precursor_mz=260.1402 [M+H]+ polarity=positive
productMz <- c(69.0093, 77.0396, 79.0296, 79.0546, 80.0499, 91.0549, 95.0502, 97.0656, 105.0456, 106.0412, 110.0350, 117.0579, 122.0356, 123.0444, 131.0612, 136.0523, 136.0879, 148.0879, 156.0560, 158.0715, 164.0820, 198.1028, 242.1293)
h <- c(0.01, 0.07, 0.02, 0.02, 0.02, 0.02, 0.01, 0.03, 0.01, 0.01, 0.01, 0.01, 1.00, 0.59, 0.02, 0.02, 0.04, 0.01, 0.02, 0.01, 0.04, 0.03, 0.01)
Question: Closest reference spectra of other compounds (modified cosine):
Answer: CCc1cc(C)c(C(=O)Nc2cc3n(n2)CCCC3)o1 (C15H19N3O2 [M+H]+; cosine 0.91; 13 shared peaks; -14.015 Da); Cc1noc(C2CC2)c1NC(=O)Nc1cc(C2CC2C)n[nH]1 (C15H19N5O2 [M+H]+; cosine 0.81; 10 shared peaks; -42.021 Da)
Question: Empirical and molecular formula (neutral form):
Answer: C14H17N3O2
Question: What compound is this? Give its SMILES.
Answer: Cc1cc(C)c(C(=O)Nc2cc3n(n2)CCCC3)o1
Question: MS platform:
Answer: Bruker timsTOF Pro 2
Question: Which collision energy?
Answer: 60 eV
Question: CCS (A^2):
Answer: 161.8
